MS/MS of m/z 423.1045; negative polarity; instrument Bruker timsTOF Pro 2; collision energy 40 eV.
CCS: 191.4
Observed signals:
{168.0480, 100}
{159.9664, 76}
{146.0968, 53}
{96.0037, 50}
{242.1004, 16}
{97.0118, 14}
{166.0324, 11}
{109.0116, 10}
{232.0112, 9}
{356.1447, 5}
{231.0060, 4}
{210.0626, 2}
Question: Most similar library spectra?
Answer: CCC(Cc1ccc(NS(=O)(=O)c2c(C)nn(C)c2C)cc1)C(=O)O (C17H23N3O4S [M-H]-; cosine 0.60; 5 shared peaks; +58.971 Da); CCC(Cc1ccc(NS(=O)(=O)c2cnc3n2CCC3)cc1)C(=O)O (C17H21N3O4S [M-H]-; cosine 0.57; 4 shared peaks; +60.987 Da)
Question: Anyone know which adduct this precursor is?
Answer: [M+HCOO]-
Question: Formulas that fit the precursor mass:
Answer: C18H22N2O3S2 (-2.3 ppm), C10H15F5N6O4 (-3.2 ppm), C14H25ClF2O5S (-4.3 ppm), C16H21F2O6P (+5.1 ppm), C11H24FN2O7PS (+9.8 ppm); 150 CHNOPSFCl formulas within 10 ppm
Question: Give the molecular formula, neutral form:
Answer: C18H22N2O3S2
Question: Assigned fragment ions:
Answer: 168.0480 C8H10NOS-; 159.9664 C5H4O2S2-; 146.0968 C10H12N-
Question: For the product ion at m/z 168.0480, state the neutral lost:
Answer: C11H13NO4S
Question: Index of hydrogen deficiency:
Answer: 9
Question: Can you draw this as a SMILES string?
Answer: CCc1cccc2c1N(S(=O)(=O)c1ccc(CCNC(C)=O)s1)CC2
